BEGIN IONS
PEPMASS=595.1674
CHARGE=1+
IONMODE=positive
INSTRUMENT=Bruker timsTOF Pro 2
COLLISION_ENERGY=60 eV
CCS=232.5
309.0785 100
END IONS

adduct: [2M+Na]+
formula: C14H14N4OS
